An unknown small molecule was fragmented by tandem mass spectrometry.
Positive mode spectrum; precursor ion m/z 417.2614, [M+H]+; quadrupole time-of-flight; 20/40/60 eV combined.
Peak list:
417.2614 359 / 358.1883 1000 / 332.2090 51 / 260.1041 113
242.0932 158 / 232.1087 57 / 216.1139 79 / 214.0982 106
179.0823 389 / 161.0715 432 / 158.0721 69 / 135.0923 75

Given [M+H]+, one obtains M = 417.2614 - 1.0073 = 416.2541 Da.
We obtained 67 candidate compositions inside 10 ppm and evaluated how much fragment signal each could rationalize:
C21H32N6O3 +1.3 ppm, 100%
C15H33N10O2P +3.8 ppm, 81%
C19H29FN10 -4.7 ppm, 83%
C21H32F4N4 -5.3 ppm, 80%
Evidence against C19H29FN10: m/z 179.0823 is matched only by C9H11N2O2+ from C21H32N6O3.
Since C21H32N6O3 explains more fragment intensity than any rival, it was chosen (+1.3 ppm, RDBE 9).
Product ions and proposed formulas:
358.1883 C18H24N5O3+, loss of C3H9N
242.0932 C13H12N3O2+, loss of C8H21N3O
216.1139 C12H14N3O+, loss of C9H19N3O2
214.0982 C12H12N3O+, loss of C9H21N3O2
179.0823 C9H11N2O2+, loss of C12H22N4O
161.0715 C9H9N2O+, loss of C12H24N4O2
135.0923 C8H11N2+, loss of C13H22N4O3
Which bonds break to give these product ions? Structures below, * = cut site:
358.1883 *C(=O)c1cnn2c1CC(CNC(=O)CCc1nc(C(C)(C)C)no1)CC2
179.0823 *C(=O)CCc1nc(C(C)(C)C)no1
161.0715 *CC1CCn2ncc(C(*)=O)c2C1
135.0923 *CC1CCn2ncc(*)c2C1
Output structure CC(C)NC(=O)c1cnn2c1CC(CNC(=O)CCc1nc(C(C)(C)C)no1)CC2, formula C21H32N6O3.
